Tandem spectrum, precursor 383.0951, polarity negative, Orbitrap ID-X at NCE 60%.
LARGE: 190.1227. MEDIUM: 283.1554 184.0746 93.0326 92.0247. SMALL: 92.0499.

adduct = [M+Cl]-
formula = C16H20N4O3S
fragments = 93.0326 C4H3N3-, 92.0499 C6H6N-
name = 2,2-dimethyl-N-[4-(pyrimidin-2-ylsulfamoyl)phenyl]butanamide
smiles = CCC(C)(C)C(=O)Nc1ccc(S(=O)(=O)Nc2ncccn2)cc1
